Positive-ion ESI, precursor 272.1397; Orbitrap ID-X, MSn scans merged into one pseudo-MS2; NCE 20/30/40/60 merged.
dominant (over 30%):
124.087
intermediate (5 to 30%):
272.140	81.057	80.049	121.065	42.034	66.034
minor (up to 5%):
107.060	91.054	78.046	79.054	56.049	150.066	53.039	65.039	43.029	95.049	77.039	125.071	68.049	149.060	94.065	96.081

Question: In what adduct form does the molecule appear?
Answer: [M+H]+
Question: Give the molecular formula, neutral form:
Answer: C15H17N3O2
Question: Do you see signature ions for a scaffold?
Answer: 91.054 = benzyl/tropylium
Question: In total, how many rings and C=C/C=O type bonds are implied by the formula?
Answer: 9
Question: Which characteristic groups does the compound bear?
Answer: amide; methoxy; benzene ring
Question: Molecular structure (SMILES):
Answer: COc1cccc(CC(=O)Nc2cc(C)c(C)nn2)c1
Question: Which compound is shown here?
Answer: N-(5,6-dimethylpyridazin-3-yl)-2-(3-methoxyphenyl)acetamide
